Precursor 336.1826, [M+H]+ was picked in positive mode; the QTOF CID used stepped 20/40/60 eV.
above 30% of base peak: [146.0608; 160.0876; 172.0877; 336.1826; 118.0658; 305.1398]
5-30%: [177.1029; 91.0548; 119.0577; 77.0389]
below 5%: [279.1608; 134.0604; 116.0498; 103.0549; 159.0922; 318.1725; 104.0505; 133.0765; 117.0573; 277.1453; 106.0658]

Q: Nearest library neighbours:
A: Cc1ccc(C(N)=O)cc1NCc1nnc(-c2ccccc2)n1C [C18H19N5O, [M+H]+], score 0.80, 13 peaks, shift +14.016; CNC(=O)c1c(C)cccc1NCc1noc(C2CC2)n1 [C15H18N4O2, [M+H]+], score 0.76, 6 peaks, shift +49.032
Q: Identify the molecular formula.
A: C19H21N5O
Q: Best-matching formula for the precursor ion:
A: C19H22N5O+
Q: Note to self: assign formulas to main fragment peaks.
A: 305.1398 C18H17N4O+, 177.1029 C10H13N2O+, 172.0877 C10H10N3+, 160.0876 C9H10N3+, 146.0608 C9H8NO+, 118.0658 C8H8N+, 91.0548 C7H7+, 77.0389 C6H5+
Q: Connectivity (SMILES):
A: CNC(=O)c1cc(C)ccc1NCc1nnc(-c2ccccc2)n1C
